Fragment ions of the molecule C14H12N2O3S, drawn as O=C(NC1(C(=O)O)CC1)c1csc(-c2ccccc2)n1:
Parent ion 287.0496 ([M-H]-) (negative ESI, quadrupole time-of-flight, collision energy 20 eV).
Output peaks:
[136.0222 <4> 140.0161 <3> 160.0225 <100>[C9H6NS-] 200.0538 <22> 243.0600 <23>[C13H11N2OS-] 269.0390 <3>[C14H9N2O2S-] 287.0495 <95>[C14H11N2O3S-]]
Collision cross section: 233.9
